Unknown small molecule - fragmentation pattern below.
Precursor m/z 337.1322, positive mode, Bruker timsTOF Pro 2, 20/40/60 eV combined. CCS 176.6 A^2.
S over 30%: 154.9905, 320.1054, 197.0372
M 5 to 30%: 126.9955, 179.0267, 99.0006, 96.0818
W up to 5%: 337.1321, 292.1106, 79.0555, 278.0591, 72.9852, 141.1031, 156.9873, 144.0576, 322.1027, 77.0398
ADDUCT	[M+H]+
FORMULA	C17H21ClN2O3
GROUPS	amide; benzene ring; pyrrolidine; aryl chloride
SMILES	CC(C)Oc1ccc(Cl)cc1C(=O)N1C2CCC1(C(N)=O)CC2
NAME	7-[5-chloro-2-(propan-2-yloxy)benzoyl]-7-azabicyclo[2.2.1]heptane-1-carboxamide
